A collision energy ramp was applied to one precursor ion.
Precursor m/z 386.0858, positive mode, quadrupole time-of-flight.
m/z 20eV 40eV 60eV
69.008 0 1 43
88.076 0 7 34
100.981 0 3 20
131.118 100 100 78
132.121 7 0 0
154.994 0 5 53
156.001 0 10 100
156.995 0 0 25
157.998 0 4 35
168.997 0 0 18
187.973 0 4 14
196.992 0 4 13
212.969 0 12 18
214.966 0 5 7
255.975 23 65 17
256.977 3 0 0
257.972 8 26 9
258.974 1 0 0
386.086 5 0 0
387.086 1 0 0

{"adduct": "[M+H]+", "fragments": "255.975 C9H4ClFN3OS+, 212.969 C8H3ClFN2S+, 131.118 C6H15N2O+, 88.076 C4H10NO+, 69.008 C2HN2O+", "formula": "C15H17ClFN5O2S", "smiles": "Clc1cccc(F)c1-c1nnc(NC(=O)N2CCN(CCO)CC2)s1"}
